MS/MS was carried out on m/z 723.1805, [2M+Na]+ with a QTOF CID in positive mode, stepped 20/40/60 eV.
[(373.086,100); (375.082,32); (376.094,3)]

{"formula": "C16H19ClN4OS", "fragments": "373.086 C16H19ClN4NaOS+"}
